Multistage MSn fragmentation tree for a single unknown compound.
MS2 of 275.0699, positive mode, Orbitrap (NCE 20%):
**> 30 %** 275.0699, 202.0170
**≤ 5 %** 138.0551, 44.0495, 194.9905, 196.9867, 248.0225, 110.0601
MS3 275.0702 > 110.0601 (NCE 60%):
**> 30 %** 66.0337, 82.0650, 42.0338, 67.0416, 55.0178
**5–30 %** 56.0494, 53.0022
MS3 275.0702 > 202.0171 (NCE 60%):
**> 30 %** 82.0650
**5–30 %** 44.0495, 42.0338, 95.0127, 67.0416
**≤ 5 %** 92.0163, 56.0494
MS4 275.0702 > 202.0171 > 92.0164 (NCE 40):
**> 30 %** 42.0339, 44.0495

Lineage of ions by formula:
C10H15N2O5S+ -(C4H7NO4S)-> C6H8NO+
C10H15N2O5S+ -(C3H7NO)-> C7H8NO4S+ -(C5H2O3)-> C2H6NOS+
- PRECURSOR_TYPE: [M+H]+
- Empirical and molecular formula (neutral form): C10H14N2O5S
- Annotation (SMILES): CN(C)S(=O)(=O)c1ccc(C(=O)N2CC(O)C2)o1
